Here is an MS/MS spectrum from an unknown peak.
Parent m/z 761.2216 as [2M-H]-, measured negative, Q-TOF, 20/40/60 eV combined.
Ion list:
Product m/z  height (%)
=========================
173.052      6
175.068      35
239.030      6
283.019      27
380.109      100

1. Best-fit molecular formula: C17H20FN3O4S
2. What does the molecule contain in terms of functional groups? carboxylic acid, sulfonamide, benzene ring, indole, piperidine, pyrrolidine, aryl fluoride
3. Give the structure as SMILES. O=C(O)C(Cc1c[nH]c2cc(F)ccc12)NS(=O)(=O)N1CC2CCC1C2
